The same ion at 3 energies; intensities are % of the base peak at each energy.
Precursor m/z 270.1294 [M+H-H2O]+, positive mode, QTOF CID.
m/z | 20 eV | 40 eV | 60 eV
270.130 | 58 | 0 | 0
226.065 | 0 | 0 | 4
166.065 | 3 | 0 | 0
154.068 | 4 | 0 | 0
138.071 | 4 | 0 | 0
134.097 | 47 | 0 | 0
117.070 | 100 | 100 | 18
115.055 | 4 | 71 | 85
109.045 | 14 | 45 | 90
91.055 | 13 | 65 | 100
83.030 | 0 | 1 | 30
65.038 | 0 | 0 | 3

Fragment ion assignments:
117.070 C9H9+; 109.045 C7H6F+
Suggest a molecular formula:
C17H18FNO2
Give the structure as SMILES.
O=C(Cc1ccc(F)cc1)NCC(O)Cc1ccccc1
